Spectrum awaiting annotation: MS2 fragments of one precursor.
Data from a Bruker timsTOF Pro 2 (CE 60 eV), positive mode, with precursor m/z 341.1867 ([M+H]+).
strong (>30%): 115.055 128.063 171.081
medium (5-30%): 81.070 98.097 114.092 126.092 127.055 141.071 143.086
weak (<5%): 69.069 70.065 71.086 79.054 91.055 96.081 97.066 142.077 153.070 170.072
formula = C20H24N2O3
rdbe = 10
smiles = c1(CC(=O)N2CC(C(N)=O)CCC2C)coc2cc3c(cc12)CCC3
